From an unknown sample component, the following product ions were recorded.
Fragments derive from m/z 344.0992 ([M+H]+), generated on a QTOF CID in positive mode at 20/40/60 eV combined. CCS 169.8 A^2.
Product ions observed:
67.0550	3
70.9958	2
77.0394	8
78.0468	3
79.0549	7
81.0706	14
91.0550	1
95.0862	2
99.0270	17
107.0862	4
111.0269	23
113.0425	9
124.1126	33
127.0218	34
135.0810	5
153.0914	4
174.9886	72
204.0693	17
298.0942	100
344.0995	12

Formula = C15H21NO4S2
Groups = carboxylic acid, sulfonamide, pyrrolidine, thiophene
Smiles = Cc1cc(C)c(S(=O)(=O)N2C(C(=O)O)CC3CCCCC32)s1
